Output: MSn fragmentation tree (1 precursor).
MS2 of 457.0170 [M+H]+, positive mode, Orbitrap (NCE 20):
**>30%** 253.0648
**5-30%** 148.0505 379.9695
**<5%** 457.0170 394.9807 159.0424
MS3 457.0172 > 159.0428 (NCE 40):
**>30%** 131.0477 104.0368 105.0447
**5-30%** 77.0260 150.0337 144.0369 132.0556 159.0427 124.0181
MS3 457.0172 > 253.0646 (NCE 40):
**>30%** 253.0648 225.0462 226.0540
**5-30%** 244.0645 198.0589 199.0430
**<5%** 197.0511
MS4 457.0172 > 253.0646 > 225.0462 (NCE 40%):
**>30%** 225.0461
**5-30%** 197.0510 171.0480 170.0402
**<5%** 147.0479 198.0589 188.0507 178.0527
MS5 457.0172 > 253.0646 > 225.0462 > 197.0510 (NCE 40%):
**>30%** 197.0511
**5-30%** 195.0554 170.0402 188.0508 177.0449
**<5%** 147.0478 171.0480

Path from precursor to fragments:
C16H15FIN4O3+ -(C8H10FINO2)-> C8H5N3O+
C16H15FIN4O3+ -(C2H7INO2)-> C14H8FN3O+ -(CH2N)-> C13H6FN2O+ -(CO)-> C12H6FN2+
Which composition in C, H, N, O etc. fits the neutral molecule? C16H14FIN4O3. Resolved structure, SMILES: O=C(NOCCO)c1ccc2cncn2c1Nc1ccc(I)cc1F.
